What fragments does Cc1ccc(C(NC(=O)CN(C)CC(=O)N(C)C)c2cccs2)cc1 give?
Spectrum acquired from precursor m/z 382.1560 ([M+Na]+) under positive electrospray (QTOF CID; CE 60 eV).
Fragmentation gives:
mz,intensity,formula
172.034,100,C11H8S+
187.058,82,C12H11S+
171.026,40,C11H7S+
143.085,26,
154.077,16,
142.079,8,
128.060,6,
186.050,5,
173.032,4,
147.024,4,
153.068,4,
189.055,3,
141.071,3,
148.032,3,
142.075,3,
186.046,3,
Collision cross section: 199.9
